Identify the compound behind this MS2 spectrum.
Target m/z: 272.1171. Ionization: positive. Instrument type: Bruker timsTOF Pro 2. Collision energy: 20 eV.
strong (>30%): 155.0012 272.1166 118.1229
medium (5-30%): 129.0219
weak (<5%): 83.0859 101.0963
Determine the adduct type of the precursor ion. [M+H]+
Provide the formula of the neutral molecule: C12H18ClN3O2
In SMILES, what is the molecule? CC(C)(C)C(CO)NC(=O)Nc1cncc(Cl)c1
